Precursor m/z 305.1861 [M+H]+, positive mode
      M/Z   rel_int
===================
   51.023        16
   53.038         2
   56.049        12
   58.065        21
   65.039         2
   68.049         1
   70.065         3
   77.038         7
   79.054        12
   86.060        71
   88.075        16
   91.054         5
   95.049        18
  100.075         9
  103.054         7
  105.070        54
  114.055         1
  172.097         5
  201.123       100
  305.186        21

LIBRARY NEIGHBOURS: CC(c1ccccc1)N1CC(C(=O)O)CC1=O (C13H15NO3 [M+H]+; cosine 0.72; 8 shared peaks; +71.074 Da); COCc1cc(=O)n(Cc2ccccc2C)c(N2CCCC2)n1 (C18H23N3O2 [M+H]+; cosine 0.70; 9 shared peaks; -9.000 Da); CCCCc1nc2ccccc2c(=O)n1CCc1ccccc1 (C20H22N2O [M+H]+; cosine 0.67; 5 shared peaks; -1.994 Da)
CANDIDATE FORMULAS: C17H24N2O3 (+0.4 ppm), C15H26F2N2S (+1.1 ppm), C12H25ClN6O (+3.2 ppm), C14H25FN2O4 (-3.3 ppm), C12H24F4N2O2 (+4.7 ppm); 7 CHNOPSFCl formulas within 5 ppm
FORMULA: C17H24N2O3
FRAGMENTS: 201.123 C9H17N2O3+, 105.070 C8H9+, 95.049 C6H7O+, 86.060 C4H8NO+, 58.065 C3H8N+
SMILES: CC(c1ccccc1)N1CCOC(C(=O)N2CCOCC2)C1
INSTRUMENT: Orbitrap ID-X, MSn scans merged into one pseudo-MS2
COLLISION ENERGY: stepped or merged NCE 20/30/40/60
